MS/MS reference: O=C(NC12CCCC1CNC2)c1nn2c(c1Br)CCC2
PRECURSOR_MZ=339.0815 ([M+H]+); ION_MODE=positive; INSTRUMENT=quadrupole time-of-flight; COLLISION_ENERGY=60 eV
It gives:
strong (>30%): 212.966 [C7H6BrN2O+]
medium (5-30%): 77.039 [C6H5+] 78.047 [C6H6+] 81.071 [C6H9+] 105.034 [C7H5O+] 110.097 [C7H12N+] 156.929
weak (<5%): 93.070 [C7H9+]
